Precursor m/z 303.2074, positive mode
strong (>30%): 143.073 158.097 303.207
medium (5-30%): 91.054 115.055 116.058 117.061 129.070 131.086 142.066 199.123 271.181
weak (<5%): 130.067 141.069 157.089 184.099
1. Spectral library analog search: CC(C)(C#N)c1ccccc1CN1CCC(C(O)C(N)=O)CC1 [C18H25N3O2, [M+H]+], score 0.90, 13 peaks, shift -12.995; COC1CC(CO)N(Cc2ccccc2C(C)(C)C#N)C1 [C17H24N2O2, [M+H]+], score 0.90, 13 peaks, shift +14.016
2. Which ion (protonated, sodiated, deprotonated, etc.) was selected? [M+H]+
3. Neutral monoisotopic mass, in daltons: 302.1994
4. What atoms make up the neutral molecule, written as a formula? C18H26N2O2
5. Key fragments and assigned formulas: 271.181 C17H23N2O+, 158.097 C11H12N+, 143.073 C10H9N+, 131.086 C10H11+, 91.054 C7H7+
6. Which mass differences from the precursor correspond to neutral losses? CH4O (methanol) to 271.181
7. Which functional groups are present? methoxy, tertiary amine, nitrile, benzene ring, pyrrolidine
8. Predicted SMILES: COCC1CC(OC)CN1Cc1ccccc1C(C)(C)C#N
9. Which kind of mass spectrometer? Bruker timsTOF Pro 2
10. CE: 20/40/60 eV combined
11. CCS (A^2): 167.3
